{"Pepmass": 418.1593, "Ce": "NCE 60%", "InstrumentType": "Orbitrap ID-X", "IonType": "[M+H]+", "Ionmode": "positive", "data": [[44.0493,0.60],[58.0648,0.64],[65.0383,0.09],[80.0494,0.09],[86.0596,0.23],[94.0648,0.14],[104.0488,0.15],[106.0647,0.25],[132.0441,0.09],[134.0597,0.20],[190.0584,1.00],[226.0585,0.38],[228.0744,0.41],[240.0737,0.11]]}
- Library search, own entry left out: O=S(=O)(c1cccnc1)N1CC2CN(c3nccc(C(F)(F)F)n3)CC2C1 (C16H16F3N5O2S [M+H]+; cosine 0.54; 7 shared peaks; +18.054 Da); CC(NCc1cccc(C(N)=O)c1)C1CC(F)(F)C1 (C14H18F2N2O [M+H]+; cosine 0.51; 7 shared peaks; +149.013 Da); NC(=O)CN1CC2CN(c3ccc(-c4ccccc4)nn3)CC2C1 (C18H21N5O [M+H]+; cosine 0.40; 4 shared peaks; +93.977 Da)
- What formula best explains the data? C19H18F3N7O
- Output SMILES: c1ccc2c(c1)nnn2CC(=O)N1CC2CN(c3nccc(C(F)(F)F)n3)CC2C1
